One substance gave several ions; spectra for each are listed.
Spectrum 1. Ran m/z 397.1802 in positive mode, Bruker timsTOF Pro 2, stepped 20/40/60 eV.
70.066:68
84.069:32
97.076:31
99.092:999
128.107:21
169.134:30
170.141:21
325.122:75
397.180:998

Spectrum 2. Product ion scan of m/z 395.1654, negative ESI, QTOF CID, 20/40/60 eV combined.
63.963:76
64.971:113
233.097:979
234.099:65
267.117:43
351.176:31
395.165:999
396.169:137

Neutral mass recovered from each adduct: 396.1729 from 397.1802 as [M+H]+, 396.1727 from 395.1654 as [M-H]-.
formula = C19H28N2O5S
fragments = from the [M-H]- precursor, 351.176 C18H27N2O3S-, 267.117 C13H19N2O2S-, 233.097 C9H17N2O3S-, 64.971 HO2S-, 63.963 O2S-
smiles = CC(C)c1ccc(C(=O)O)cc1S(=O)(=O)N1CCN(CC2CCOC2)CC1
name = 3-({4-[(oxolan-3-yl)methyl]piperazin-1-yl}sulfonyl)-4-(propan-2-yl)benzoic acid
